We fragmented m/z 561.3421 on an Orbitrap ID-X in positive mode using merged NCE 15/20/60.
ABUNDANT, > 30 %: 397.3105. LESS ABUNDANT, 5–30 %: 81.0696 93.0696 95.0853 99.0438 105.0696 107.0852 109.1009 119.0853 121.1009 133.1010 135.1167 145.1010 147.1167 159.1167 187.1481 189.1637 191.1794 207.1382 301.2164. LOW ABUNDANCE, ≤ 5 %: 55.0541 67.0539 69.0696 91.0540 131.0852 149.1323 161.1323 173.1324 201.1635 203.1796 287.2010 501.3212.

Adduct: [M+H]+
Formula: C32H48O8
Class: Prenol lipids / Triterpenoids
Np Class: Terpenoids; Triterpenoids; Dammarane and Protostane triterpenoids
Smiles: CC(=O)OC1CC2C3(C)CCC(OC(=O)CC(=O)O)C(C)(C)C3CCC2(C)C2(C)CCC(C3(C)CCC(=O)O3)C12
Reported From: Betula pendula
